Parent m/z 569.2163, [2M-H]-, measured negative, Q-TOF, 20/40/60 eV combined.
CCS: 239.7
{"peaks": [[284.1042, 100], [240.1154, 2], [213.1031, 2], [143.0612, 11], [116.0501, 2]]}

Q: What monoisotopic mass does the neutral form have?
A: 285.1113
Q: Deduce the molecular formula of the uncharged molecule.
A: C15H15N3O3
Q: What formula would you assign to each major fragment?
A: 284.1042 C15H14N3O3-; 143.0612 C9H7N2-
Q: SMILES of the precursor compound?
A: O=C(NC1CC(C(=O)O)C1)c1cnn(-c2ccccc2)c1
Q: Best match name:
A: (1s,3s)-3-(1-phenyl-1H-pyrazole-4-amido)cyclobutane-1-carboxylic acid
